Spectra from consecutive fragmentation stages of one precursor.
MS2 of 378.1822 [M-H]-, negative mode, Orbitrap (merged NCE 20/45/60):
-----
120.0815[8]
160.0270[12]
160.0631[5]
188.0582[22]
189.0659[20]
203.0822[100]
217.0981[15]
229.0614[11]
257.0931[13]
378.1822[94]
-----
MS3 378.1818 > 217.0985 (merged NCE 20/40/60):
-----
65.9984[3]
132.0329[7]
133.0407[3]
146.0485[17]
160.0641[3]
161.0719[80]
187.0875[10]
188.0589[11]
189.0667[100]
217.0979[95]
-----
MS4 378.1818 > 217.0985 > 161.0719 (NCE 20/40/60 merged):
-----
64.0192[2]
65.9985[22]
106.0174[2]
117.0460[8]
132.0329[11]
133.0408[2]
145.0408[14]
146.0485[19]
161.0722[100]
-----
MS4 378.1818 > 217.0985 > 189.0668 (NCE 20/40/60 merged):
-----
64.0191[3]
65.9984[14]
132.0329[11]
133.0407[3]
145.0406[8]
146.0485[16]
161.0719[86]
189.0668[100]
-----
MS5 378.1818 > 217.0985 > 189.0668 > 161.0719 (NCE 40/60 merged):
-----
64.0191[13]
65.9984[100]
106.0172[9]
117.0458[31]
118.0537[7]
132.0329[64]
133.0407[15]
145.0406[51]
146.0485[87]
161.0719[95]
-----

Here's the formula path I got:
C22H24N3O3- -(C10H11NO)-> C12H13N2O2- -(C3H4O)-> C9H9N2O-
C22H24N3O3- -(C10H11NO)-> C12H13N2O2- -(C2H4)-> C10H9N2O2- -(CO)-> C9H9N2O-
Determine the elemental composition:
C22H25N3O3
Report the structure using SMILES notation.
CCc1ccc(NC(=O)Cn2c(C(C)C)nc3cc4c(cc32)OCCO4)cc1
Give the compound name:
N-(4-ethylphenyl)-2-(2-isopropyl-6,7-dihydro-1H-[1,4]dioxino[2,3-f]benzimidazol-1-yl)acetamide
